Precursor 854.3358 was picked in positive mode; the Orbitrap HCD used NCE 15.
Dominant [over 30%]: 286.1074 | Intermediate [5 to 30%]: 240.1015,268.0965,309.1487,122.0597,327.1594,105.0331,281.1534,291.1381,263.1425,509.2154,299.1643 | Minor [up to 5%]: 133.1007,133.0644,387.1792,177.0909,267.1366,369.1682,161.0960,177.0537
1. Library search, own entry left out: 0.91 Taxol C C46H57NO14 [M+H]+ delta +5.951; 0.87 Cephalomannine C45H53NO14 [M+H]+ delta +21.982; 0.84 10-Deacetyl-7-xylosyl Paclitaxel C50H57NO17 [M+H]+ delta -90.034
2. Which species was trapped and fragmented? [M+H]+
3. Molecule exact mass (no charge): 853.3310
4. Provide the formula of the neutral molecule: C47H51NO14
5. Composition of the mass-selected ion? C47H52NO14+
6. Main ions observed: 509.2154 C29H33O8+; 286.1074 C16H16NO4+; 268.0965 C16H14NO3+; 240.1015 C15H14NO2+; 177.0537 C10H9O3+; 122.0597 C7H8NO+; 105.0331 C7H5O+
7. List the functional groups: ester; amide; ketone; alcohol; benzene ring
8. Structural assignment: CC(=O)OC1C(=O)C2(C)C(O)CC3OCC3(OC(C)=O)C2C(OC(=O)c2ccccc2)C2(O)CC(OC(=O)C(O)C(NC(=O)c3ccccc3)c3ccccc3)C(C)=C1C2(C)C
